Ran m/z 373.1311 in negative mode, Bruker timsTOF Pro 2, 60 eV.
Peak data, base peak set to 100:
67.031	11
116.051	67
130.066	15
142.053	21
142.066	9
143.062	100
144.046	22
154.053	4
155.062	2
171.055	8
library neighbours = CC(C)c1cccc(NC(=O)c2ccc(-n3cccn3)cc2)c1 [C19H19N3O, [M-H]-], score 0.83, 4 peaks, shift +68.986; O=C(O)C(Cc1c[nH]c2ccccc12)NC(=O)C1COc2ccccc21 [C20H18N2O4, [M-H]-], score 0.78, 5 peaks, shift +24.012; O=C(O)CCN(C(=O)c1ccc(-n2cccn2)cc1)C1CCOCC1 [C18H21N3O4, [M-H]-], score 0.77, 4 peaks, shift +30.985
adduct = [M-H]-
formula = C21H18N4O3
fragments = 144.046 C9H6NO-, 143.062 C9H7N2-, 116.051 C8H6N-
smiles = O=C(NC(Cc1c[nH]c2ccccc12)C(=O)O)c1ccc(-n2cccn2)cc1
